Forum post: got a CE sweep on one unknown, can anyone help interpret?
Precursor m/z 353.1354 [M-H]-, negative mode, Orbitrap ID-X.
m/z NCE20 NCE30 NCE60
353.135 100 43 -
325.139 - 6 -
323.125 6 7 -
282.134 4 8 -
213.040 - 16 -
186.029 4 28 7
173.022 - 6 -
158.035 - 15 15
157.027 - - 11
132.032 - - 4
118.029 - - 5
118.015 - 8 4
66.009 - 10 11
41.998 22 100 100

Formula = C17H18N6O3
Name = N-(1,3-benzodioxol-5-yl)-6-(3-methylpiperidin-1-yl)[1,2,5]oxadiazolo[3,4-b]pyrazin-5-amine
Smiles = n1onc2nc(N3CCCC(C)C3)c(Nc3ccc4c(c3)OCO4)nc12
